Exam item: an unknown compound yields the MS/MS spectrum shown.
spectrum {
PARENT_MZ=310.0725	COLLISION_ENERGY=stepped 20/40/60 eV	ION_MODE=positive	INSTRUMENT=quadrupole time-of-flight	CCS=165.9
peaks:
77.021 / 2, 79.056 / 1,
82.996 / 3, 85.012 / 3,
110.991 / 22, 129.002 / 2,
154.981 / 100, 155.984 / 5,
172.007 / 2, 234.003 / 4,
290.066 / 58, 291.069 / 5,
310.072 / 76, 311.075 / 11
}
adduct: [M+H]+
neutral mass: 309.0646
precursor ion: C12H15F3NO3S+
fragments: 290.066 C12H14F2NO3S+, 234.003 C8H6F2NO3S+, 154.981 C6H3O3S+
neutral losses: FH (hydrogen fluoride) to 290.066
formula: C12H14F3NO3S
rdbe: 5
groups: carboxylic acid; amide; thiophene; trifluoromethyl
smiles: CCC(C)C(NC(=O)c1ccc(C(=O)O)s1)C(F)(F)F
name: 5-[(1,1,1-trifluoro-3-methylpentan-2-yl)carbamoyl]thiophene-2-carboxylic acid
